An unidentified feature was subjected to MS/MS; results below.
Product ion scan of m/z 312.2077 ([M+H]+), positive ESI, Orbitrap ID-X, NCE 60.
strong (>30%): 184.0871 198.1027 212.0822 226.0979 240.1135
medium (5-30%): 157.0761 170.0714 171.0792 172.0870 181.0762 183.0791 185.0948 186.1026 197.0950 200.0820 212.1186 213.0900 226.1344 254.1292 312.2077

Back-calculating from [M+H]+, 312.2077 - 1.0073 yields a neutral mass of 311.2004 Da.
For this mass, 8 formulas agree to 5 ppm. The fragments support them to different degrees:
C11H27ClFN7 +1.2 ppm, 55%
C16H26FN3O2 -1.5 ppm, 0%
C19H25N3O +2.1 ppm, 100%
C9H23F2N9O +3.4 ppm, 88%
C11H29N5O3S +4.2 ppm, 13%
Of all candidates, C19H25N3O explains the product ions best (+2.1 ppm, RDBE 9).
Going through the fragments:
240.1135 C14H14N3O+, loss of C5H12
226.0979 C13H12N3O+, loss of C6H14
213.0900 C12H11N3O+, loss of C7H15
212.0822 C12H10N3O+, loss of C7H16
198.1027 C12H12N3+, loss of C7H14O
184.0871 C11H10N3+, loss of C8H16O
172.0870 C10H10N3+, loss of C9H16O
Matched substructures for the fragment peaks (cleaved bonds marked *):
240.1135 *c1nc(N)c(C#N)c(-c2ccco2)c1CCCC
172.0870 *c1nc(N)c(C#N)c(*)c1CCCC
Which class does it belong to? Organoheterocyclic compounds > Pyridines and derivatives > 3-pyridinecarbonitriles
Identified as CCCCCc1nc(N)c(C#N)c(-c2ccco2)c1CCCC (molecular formula C19H25N3O).
